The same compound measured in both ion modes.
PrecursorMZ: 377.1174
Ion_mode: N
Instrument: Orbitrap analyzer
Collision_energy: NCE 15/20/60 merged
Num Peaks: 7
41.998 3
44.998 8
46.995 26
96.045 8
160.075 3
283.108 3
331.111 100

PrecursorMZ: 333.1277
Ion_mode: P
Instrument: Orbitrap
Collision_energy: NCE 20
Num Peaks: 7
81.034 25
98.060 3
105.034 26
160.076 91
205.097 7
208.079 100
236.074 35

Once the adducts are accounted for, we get 332.1192 from 377.1174 as [M+HCOO]-, 332.1204 from 333.1277 as [M+H]+.
1. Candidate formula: C17H20N2O3S
2. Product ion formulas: from the [M+H]+ precursor, 236.074 C12H14NO2S+, 208.079 C11H14NOS+, 160.076 C10H10NO+, 105.034 C7H5O+, 81.034 C5H5O+
3. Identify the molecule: N-[1-{[(2-furylmethyl)amino]carbonyl}-3-(methylsulfanyl)propyl]benzamide
4. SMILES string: CSCCC(NC(=O)c1ccccc1)C(=O)NCc1ccco1
